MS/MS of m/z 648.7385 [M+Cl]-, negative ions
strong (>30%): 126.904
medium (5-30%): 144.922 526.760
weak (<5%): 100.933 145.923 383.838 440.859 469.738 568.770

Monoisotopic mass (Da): 613.7697
Formula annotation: C11H9I3N2O4
Annotate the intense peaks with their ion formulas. 526.760 C8H6I3N2O-; 440.859 C10H7I2N2O2-; 383.838 C8H4I2NO-
Chemical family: Benzene and substituted derivatives / Benzoic acids and derivatives
Give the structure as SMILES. CNC(=O)c1c(I)c(NC(C)=O)c(I)c(C(=O)O)c1I
What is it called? iotalamic acid
Instrument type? Orbitrap ID-X
Energy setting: NCE 15
